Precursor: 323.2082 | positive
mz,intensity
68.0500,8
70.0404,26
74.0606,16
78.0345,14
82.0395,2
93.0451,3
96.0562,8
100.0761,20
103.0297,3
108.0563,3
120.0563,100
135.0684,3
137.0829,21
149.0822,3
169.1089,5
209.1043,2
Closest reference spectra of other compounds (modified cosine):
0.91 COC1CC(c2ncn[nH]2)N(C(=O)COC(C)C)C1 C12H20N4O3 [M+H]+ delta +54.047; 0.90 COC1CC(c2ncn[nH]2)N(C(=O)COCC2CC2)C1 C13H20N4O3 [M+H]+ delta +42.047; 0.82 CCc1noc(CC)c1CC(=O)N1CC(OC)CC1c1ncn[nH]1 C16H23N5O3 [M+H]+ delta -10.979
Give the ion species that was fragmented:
[M+H]+
What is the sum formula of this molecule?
C16H26N4O3
Best-matching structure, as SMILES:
C(=O)(COC1CCC(C)CC1)N1CC(OC)CC1c1ncn[nH]1
MS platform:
Bruker timsTOF Pro 2
CE:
60 eV
CCS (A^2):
180.8
